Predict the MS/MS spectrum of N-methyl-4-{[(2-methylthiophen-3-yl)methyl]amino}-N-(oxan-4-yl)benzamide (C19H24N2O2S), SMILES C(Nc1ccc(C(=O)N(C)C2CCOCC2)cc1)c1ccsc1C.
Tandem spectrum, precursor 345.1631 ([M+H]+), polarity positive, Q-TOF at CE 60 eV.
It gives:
67.055;2
77.039;7
92.050;7
111.027;100
120.045;14
